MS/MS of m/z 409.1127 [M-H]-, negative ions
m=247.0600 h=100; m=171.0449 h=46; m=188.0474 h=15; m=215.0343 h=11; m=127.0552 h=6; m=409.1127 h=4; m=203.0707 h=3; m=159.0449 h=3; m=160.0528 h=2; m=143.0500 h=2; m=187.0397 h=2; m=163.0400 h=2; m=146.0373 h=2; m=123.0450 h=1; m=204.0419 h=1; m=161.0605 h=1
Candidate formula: C19H22O10
Structure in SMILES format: COc1cc(-c2c(C)cc(O)cc2OC2OC(CO)C(O)C(O)C2O)oc(=O)c1
Compound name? Aloenin
Family-level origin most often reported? Asphodelaceae
MS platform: Orbitrap ID-X
CE: merged NCE 15/20/60
